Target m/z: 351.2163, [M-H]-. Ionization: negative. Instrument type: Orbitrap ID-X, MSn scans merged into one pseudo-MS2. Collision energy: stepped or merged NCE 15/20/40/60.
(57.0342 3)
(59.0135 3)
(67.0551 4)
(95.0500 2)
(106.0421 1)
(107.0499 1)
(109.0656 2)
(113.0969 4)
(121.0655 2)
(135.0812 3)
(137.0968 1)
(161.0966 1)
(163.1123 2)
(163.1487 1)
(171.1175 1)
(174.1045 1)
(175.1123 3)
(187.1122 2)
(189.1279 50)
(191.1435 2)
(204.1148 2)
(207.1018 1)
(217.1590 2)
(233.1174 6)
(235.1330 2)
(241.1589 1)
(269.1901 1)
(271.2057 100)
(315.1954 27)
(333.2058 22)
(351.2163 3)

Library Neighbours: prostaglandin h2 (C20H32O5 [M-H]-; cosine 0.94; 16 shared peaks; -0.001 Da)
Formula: C20H32O5
Class: Fatty Acyls / Eicosanoids
Smiles: CCCCCC(O)C=CC1C(O)CC(=O)C1CC=CCCCC(=O)O
Name: Prostaglandin E2
Reported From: Larix sibirica, Populus candicans, Populus balsamifera and others
